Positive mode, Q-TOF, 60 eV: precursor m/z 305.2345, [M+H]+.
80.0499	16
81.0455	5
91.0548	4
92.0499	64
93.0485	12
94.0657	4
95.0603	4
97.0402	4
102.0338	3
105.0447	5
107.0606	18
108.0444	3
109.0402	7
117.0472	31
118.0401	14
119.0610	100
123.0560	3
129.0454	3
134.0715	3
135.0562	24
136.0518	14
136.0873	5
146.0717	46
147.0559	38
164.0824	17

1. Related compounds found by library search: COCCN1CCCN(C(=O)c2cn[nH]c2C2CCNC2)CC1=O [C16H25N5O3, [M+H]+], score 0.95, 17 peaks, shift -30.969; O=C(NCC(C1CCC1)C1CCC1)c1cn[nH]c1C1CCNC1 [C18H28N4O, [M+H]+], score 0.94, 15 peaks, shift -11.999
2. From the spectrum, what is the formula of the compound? C17H28N4O
3. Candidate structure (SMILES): CN(C(=O)c1cn[nH]c1C1CCNC1)C1CC(C(C)(C)C)C1
4. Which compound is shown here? N-(3-tert-butylcyclobutyl)-N-methyl-5-(pyrrolidin-3-yl)-1H-pyrazole-4-carboxamide
